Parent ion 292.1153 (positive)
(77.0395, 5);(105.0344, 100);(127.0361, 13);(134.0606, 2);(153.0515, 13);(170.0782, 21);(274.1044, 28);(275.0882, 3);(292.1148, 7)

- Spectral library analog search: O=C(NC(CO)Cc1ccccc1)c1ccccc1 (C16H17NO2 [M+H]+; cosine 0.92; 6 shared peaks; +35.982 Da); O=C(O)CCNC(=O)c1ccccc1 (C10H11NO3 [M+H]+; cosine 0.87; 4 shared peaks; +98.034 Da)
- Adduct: [M+H]+
- Candidate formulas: C11H18F5NS (0.0 ppm), C9H15F2N7S (+0.9 ppm), C6H16F3N7OS (-3.1 ppm), C16H15F2NO2 (+3.2 ppm); 30 CHNOPSFCl formulas within 10 ppm
- Give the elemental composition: C16H15F2NO2
- MS2 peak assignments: 274.1044 C16H14F2NO+; 170.0782 C9H10F2N+; 153.0515 C9H7F2+
- Losses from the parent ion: H2O (water) to 274.1044
- SMILES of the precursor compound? O=C(NCC(O)Cc1ccc(F)cc1F)c1ccccc1
- Instrument: Bruker timsTOF Pro 2
- Collision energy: 20 eV
- Collision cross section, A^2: 164.8
